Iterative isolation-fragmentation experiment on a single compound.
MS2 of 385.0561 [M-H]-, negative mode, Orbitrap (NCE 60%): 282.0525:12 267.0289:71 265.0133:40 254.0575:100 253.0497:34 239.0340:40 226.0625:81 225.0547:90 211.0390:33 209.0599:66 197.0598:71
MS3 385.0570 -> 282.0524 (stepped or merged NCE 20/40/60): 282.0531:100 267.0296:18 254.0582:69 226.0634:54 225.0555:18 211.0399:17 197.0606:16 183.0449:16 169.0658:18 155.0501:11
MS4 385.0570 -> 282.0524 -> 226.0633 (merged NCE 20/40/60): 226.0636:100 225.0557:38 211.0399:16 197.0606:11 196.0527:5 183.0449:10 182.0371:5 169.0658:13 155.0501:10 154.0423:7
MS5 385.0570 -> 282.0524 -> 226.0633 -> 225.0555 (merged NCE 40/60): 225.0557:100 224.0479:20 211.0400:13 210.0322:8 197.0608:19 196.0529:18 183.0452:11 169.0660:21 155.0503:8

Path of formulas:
C19H13O9- -(C3H3O4)-> C16H10O5- -(C2O2)-> C14H10O3- -(H)-> C14H9O3-
Question: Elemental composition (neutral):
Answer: C19H14O9
Question: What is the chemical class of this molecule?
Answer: Organooxygen compounds
Question: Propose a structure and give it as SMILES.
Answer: COc1cc(C)c2c(c1C=O)Oc1c(c(C)c(O)c3c1C(O)OC3=O)OC2=O
Question: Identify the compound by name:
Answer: Stictic acid
Question: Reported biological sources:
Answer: Lobaria pulmonaria, Stereocaulon alpinum, Ramalina siliquosa and 13 more
